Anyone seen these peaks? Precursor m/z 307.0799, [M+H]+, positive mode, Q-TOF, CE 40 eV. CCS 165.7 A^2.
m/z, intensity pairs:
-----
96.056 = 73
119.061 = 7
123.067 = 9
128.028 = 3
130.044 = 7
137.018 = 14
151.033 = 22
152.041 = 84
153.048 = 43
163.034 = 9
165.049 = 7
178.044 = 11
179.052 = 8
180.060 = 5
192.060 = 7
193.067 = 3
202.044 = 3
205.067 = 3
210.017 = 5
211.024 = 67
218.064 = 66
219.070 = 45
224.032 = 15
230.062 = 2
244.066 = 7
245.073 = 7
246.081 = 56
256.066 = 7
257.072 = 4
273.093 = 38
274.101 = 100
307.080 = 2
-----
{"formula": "C12H14N6S2", "name": "5,6-dimethyl-2-{[(1-methyl-1H-1,2,4-triazol-5-yl)methyl]sulfanyl}thieno[2,3-d]pyrimidin-4-amine", "smiles": "Cc1sc2nc(SCc3ncnn3C)nc(N)c2c1C"}
